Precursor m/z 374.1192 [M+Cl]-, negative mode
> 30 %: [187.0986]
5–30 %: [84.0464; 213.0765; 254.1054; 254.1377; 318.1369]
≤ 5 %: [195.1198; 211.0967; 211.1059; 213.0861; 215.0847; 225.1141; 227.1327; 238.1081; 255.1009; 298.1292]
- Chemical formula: C15H19F2N5O2
- Report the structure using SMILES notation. Cc1cc(C)n(-c2ccc(NC(=O)N(CCO)CC(F)F)cn2)n1
- Instrument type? Bruker timsTOF Pro 2
- Energy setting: 40 eV
- CCS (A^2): 263.4
